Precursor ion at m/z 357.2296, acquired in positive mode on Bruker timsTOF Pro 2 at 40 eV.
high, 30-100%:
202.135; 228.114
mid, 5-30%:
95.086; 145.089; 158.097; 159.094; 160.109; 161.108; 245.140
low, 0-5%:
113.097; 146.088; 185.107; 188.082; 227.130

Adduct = [M+H]+
Formula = C20H28N4O2
Smiles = Cc1cc(C)cc(-n2nc(NC(=O)NC(C)C3CCOCC3)cc2C)c1
